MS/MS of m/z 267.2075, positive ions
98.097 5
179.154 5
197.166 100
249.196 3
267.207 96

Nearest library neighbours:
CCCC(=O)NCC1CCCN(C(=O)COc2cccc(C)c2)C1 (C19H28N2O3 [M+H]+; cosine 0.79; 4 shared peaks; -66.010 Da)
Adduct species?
[M+H]+
Suggest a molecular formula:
C15H26N2O2
SMILES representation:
CC(C)C(=O)N1CCC(CN2CCCCC2=O)CC1
Which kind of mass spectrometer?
Bruker timsTOF Pro 2
Collision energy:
20 eV
CCS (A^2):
160.0
